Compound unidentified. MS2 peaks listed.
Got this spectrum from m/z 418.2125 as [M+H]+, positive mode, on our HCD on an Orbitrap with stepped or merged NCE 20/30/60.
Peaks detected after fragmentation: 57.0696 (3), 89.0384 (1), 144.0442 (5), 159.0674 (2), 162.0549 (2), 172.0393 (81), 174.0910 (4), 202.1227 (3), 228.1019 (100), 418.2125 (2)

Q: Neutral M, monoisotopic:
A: 417.2052
Q: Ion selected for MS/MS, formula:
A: C25H28N3O3+
Q: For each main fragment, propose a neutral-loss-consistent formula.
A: 228.1019 C14H14NO2+; 174.0910 C11H12NO+; 172.0393 C10H6NO2+; 144.0442 C9H6NO+
Q: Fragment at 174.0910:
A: C11H12NO+
Q: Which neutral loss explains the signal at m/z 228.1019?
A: C11H14N2O
Q: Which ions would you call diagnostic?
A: 57.0696 = butyl cation
Q: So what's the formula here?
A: C25H27N3O3
Q: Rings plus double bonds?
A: 14
Q: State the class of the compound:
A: Isoquinolines and derivatives / Isoquinolones and derivatives
Q: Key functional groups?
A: amide; methoxy; benzene ring; pyridine; indole
Q: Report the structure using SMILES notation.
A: COc1ccc2[nH]cc(CCNC(=O)c3cn(CC(C)C)c(=O)c4ccccc34)c2c1
